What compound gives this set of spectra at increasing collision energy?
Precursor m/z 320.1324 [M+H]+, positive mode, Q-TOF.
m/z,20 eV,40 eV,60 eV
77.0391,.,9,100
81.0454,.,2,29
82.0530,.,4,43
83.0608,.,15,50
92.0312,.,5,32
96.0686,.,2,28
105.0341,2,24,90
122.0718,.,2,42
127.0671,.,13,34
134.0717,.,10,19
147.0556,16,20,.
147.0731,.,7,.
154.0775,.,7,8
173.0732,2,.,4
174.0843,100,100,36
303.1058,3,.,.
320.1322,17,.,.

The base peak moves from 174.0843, C7H10F2N3+, at the lowest energy to 77.0391, C6H5+, at the highest.
Fragments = 174.0843 C7H10F2N3+; 147.0556 C8H7N2O+; 134.0717 C7H8N3+; 122.0718 C6H8N3+; 83.0608 C4H7N2+; 82.0530 C4H6N2+; 77.0391 C6H5+
Formula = C15H15F2N5O
Smiles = CC(Nc1cnn(CC(F)F)c1)c1nnc(-c2ccccc2)o1
